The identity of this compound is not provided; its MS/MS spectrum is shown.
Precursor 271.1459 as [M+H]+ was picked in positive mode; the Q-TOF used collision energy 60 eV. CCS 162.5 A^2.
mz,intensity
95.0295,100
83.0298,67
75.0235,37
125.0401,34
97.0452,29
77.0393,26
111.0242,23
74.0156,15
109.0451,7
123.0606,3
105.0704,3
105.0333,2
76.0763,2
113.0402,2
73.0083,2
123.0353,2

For [M+H]+ the neutral molecule weighs 271.1459 - 1.0073 = 270.1386.
At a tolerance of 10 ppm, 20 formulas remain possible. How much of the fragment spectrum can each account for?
C13H19FN2O3 +2.4 ppm, 100%
C16H18N2O2 +6.6 ppm, 41%
C11H16F2N6 -6.8 ppm, 83%
C21H18 -8.2 ppm, 40%
Most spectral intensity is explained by C13H19FN2O3; it sits at +2.4 ppm with RDBE 5.
Here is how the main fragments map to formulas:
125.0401 C7H6FO+, loss of C6H14N2O2
111.0242 C6H4FO+, loss of C7H16N2O2
97.0452 C6H6F+, loss of C7H14N2O3
95.0295 C6H4F+, loss of C7H16N2O3
83.0298 C5H4F+, loss of C8H16N2O3
Give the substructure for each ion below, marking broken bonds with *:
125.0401 *COc1ccc(F)cc1
111.0242 *Oc1ccc(F)cc1
97.0452 *c1ccc(F)cc1
95.0295 *c1ccc(F)cc1
The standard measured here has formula C13H19FN2O3 and structure CC(O)CNC(=O)NC(C)COc1ccc(F)cc1.
